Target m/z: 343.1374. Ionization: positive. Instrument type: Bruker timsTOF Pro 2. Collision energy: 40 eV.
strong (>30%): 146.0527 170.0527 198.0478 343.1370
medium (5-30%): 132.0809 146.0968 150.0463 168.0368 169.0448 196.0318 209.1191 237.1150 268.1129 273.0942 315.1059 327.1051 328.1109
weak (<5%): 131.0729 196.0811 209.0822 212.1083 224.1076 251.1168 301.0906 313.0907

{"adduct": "[M+H]+", "candidate_formulas": "C18H16F2N4O (+2.6 ppm), C18H19FN4S (-3.9 ppm), C12H26N2O5S2 (+5.3 ppm), C12H19ClN8O2 (-5.3 ppm); 67 CHNOPSFCl formulas within 10 ppm", "formula": "C18H16F2N4O", "fragments": "198.0478 C8H6F2N3O+; 170.0527 C7H6F2N3+; 146.0968 C10H12N+", "groups": "amide; benzene ring; pyridine", "smiles": "CC1CCN(C(=O)c2ccc3nnc(C(F)F)n3c2)c2ccccc21"}
